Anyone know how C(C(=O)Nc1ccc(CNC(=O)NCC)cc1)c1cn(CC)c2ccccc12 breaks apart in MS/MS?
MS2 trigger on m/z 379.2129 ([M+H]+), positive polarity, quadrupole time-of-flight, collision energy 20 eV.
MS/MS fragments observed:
334.1556;6
291.1503;100
279.1502;78
263.1547;2
158.0972;74
106.0662;25
